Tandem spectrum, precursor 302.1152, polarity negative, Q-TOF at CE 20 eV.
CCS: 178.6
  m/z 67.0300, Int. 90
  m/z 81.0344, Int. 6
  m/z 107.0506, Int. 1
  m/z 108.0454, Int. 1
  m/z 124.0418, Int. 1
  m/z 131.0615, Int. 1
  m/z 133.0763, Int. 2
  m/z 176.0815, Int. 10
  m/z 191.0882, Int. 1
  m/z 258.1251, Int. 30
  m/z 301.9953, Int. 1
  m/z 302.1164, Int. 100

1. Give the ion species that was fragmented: [M-H]-
2. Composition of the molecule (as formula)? C15H17N3O4
3. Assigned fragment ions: 258.1251 C14H16N3O2-, 176.0815 C9H10N3O-, 67.0300 C3H3N2-
4. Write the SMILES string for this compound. Cc1ccoc1C(=O)N1CCCC(n2cc(C(=O)O)cn2)C1
